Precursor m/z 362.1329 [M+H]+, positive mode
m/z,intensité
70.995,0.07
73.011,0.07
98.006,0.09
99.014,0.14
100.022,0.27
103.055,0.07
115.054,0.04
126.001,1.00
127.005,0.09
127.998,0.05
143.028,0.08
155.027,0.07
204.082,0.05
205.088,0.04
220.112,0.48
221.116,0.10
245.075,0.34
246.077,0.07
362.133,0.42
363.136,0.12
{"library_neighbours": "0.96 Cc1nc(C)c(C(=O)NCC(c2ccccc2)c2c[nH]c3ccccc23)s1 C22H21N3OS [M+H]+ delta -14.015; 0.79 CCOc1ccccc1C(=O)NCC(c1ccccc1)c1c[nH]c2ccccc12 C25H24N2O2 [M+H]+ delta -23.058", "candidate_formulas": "C21H19N3OS (+2.0 ppm), C13H20F5N3OS (+2.5 ppm), C11H20FN9S2 (-3.0 ppm), C11H25FN3O5PS (+5.4 ppm); 88 CHNOPSFCl formulas within 10 ppm", "formula": "C21H19N3OS", "fragments": "245.075 C13H13N2OS+, 220.112 C16H14N+, 126.001 C5H4NOS+", "smiles": "Cc1ncsc1C(=O)NCC(c1ccccc1)c1c[nH]c2ccccc12", "instrument": "Bruker timsTOF Pro 2", "collision_energy": "20/40/60 eV combined", "ccs": "189.3"}
